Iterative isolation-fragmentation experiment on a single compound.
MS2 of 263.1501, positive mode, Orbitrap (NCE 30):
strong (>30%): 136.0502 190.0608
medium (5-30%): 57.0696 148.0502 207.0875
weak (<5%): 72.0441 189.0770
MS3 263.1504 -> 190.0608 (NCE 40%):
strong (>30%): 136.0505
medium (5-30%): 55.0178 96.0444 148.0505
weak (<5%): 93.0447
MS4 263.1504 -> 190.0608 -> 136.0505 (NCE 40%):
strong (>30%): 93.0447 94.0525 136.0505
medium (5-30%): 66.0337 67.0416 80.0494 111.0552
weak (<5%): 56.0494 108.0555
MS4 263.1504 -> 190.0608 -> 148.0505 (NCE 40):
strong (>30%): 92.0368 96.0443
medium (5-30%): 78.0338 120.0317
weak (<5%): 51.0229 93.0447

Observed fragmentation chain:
C13H19N4O2+ -(C4H11N)-> C9H8N3O2+ -(C3H2O)-> C6H6N3O+
C13H19N4O2+ -(C4H11N)-> C9H8N3O2+ -(C2H2O)-> C7H6N3O+
adduct: [M+H]+
formula: C13H18N4O2
smiles: CC(C)(C)NC(=O)CCn1nc2ccccn2c1=O
